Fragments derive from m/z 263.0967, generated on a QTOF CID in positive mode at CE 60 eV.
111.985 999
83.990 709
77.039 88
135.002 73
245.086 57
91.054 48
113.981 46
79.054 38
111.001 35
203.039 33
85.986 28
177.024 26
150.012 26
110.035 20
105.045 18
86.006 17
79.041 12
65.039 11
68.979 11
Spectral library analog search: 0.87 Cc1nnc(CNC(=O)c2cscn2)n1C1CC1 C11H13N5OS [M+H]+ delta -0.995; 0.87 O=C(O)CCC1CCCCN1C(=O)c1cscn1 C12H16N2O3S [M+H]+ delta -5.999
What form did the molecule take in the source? [M+H]+
Composition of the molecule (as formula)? C12H14N4OS
What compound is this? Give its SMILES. O=C(Nc1cc(C2CCCC2)[nH]n1)c1cscn1
